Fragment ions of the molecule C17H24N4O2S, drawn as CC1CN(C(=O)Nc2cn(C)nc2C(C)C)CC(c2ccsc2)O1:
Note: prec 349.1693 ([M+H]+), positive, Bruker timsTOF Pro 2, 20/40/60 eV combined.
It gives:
166.0987	999	C8H12N3O+
349.1701	642	C17H25N4O2S+
124.0516	431	C5H6N3O+
184.0803	79	C9H14NOS+
96.0570	21	C4H6N3+
